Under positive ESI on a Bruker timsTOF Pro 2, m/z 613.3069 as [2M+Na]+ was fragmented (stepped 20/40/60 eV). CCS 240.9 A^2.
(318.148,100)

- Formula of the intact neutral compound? C16H22FNO3
- Peak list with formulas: 318.148 C16H22FNNaO3+
